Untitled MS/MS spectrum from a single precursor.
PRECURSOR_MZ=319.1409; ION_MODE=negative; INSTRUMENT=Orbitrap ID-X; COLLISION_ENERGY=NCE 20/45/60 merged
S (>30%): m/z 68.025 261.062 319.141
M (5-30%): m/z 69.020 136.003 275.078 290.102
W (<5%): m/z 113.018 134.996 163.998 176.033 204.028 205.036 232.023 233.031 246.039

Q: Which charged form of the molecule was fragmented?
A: [M-H]-
Q: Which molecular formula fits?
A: C15H20N4O4
Q: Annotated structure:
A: CCOc1cc(C(=O)Nn2cnnc2)cc(OCC)c1OCC
